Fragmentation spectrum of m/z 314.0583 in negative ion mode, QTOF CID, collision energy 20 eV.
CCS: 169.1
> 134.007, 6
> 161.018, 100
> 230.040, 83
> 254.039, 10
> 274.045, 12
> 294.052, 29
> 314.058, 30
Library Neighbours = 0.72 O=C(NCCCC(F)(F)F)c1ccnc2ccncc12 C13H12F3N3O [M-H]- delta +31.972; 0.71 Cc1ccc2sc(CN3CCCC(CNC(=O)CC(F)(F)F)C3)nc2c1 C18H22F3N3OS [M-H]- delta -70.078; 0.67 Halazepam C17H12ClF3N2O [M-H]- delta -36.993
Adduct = [M-H]-
Formula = C13H12F3N3OS
Precursor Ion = C13H11F3N3OS-
Neutral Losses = FH (hydrogen fluoride) to 294.052
Smiles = CC(NC(=O)CC(F)(F)F)c1nc(-c2ccncc2)cs1
